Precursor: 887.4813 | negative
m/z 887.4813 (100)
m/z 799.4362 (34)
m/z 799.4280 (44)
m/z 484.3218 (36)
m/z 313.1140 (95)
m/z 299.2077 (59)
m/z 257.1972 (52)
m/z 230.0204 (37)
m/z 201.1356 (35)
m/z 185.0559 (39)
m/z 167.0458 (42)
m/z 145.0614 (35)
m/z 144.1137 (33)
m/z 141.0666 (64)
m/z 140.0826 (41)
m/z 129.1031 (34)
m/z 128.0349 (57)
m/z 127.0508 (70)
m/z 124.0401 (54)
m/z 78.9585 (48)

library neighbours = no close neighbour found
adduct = [M-H]-
formula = C38H68N10O14
fragments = 299.2077 C14H27N4O3-; 128.0349 C5H6NO3-; 127.0508 C5H7N2O2-
smiles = C(CCC(=O)O)(NC(=O)C(NC(=O)C(CCCCN)NC(=O)C(CCCCN)NC(=O)C(CC(C)C)NC(C)=O)C(C)O)C(=O)NC(C(=O)NC(CCC(N)=O)C(=O)O)C(C)O
instrument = Orbitrap ID-X, MSn scans merged into one pseudo-MS2
collision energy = stepped or merged NCE 20/30/40/60
